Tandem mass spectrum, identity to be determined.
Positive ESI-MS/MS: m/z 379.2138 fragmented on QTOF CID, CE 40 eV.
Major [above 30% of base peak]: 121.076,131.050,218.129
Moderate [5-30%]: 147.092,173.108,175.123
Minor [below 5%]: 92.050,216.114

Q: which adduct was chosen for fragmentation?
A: [M+H]+
Q: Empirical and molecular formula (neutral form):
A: C22H26N4O2
Q: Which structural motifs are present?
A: aniline nitrogen, urea, benzene ring, pyridine, piperidine, furan
Q: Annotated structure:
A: Cc1ccc(N2CCC(NC(=O)N(C)Cc3cc4ccccc4o3)CC2)nc1
Q: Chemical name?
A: 3-[(1-benzofuran-2-yl)methyl]-3-methyl-1-[1-(5-methylpyridin-2-yl)piperidin-4-yl]urea
